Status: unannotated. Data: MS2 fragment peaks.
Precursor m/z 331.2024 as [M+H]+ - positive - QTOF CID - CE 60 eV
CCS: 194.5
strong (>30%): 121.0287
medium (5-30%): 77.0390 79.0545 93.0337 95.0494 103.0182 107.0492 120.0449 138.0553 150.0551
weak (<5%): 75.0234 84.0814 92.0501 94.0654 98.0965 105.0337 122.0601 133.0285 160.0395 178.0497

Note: [M+H]+ assumed; M = 331.2024 - 1.0073 = 330.1951 Da.
26 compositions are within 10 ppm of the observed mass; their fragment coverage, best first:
C19H26N2O3 +2.4 ppm, 100%
C13H27N6O2P +5.5 ppm, 88%
C12H23FN8O2 +7.0 ppm, 88%
C14H27ClN6O +5.0 ppm, 81%
C12H26N8OS +0.3 ppm, 48%
Chosen: C19H26N2O3. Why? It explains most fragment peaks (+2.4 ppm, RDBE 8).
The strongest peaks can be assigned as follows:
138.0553 C7H8NO2+, loss of C12H19NO
121.0287 C7H5O2+, loss of C12H22N2O
120.0449 C7H6NO+, loss of C12H21NO2
107.0492 C7H7O+, loss of C12H20N2O2
103.0182 C7H3O+, loss of C12H24N2O2
95.0494 C6H7O+, loss of C13H20N2O2
93.0337 C6H5O+, loss of C13H22N2O2
79.0545 C6H7+, loss of C13H20N2O3
77.0390 C6H5+, loss of C13H22N2O3; phenyl
Which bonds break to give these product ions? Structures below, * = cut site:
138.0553 *NC(=O)c1ccc(O*)cc1
121.0287 *Oc1ccc(C(*)=O)cc1
120.0449 *NC(=O)c1ccc(*)cc1
107.0492 *COc1ccc(*)cc1
This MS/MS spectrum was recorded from O=C(COc1ccc(C(=O)NC2CCCC2)cc1)NC1CCCC1, which has the formula C19H26N2O3.
